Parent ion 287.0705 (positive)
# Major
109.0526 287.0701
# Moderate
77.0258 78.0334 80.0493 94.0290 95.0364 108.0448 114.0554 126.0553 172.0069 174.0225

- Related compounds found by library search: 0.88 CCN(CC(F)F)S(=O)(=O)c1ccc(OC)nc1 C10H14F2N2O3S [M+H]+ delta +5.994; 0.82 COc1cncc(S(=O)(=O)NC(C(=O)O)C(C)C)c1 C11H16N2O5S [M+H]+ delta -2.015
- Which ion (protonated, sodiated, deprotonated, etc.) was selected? [M+H]+
- Formula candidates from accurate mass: C12H16ClN2O2P (-2.0 ppm), C6H13Cl2FN8 (+2.8 ppm), C11H14N2O5S (+3.1 ppm), C11H14F4O2S (-6.4 ppm), C10H17Cl2FN2O2 (-6.6 ppm); 50 CHNOPSFCl formulas within 10 ppm
- What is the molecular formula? C11H14N2O5S
- Connectivity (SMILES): C=CCN(CC(=O)O)S(=O)(=O)c1ccc(OC)nc1
- Instrument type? Bruker timsTOF Pro 2
- Energy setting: 20/40/60 eV combined
- CCS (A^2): 158.9
